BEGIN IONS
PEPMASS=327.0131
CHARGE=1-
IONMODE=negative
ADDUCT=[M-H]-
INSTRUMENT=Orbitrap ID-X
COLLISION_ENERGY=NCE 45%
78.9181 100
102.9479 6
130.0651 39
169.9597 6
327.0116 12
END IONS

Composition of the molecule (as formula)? C16H13BrN2O. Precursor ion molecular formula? C16H12BrN2O-. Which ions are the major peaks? 169.9597 C6H5BrN-; 130.0651 C9H8N-; 78.9181 Br-. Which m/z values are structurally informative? 78.9181 = bromide. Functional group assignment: lactam; benzene ring; aryl bromide. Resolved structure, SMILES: Cc1ccc(C2C=NN(c3ccc(Br)cc3)C2=O)cc1.
